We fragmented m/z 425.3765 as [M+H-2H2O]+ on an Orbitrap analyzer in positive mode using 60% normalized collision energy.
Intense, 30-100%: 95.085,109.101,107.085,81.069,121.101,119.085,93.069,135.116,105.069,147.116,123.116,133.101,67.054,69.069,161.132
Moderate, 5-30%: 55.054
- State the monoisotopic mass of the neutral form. 460.3916
- Which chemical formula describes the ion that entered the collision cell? C30H49O+
- Assigned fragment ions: 109.101 C8H13+, 107.085 C8H11+, 95.085 C7H11+
- Give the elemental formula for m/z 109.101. C8H13+
- Which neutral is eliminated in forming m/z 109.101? C22H36O
- Top-ranked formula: C30H52O3
- Calc. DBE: 5
- Chemical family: Triterpenoids
- Structural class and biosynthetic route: Terpenoids > Triterpenoids
- Groups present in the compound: alcohol, steroid-type tetracycle, prenyl
- Structure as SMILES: CC(C)=CCCC(C)(O)C1CCC2(C)C1C(O)CC1C3(C)CCC(O)C(C)(C)C3CCC12C
- What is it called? Protopanaxadiol
- State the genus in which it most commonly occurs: Betula
